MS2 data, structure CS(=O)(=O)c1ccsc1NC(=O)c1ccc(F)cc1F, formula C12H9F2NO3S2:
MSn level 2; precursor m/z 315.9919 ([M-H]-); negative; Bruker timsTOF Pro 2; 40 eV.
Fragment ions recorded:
# >30%
93.0137 [C6H2F-]	113.0206 [C6H3F2-]	217.0002 [C11H4FNOS-]	235.9986 [C11H4F2NOS-]
# 5-30%
95.9905	141.9967	173.0279	174.9759 [C5H5NO2S2-]	189.0038	201.9638 [C6H4NO3S2-]	215.9919 [C11H3FNOS-]	315.9921 [C12H8F2NO3S2-]
Collision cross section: 172.8
